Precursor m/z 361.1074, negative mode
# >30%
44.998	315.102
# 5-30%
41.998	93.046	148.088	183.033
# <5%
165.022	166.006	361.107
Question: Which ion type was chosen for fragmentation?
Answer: [M+HCOO]-
Question: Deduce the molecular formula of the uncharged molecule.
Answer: C16H17ClN4O
Question: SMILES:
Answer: O=C(NCc1ccc(Cl)cc1)NC1CN(c2ccccn2)C1
Question: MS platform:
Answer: Orbitrap ID-X, MSn scans merged into one pseudo-MS2
Question: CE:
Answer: NCE 15/20/40/60 merged
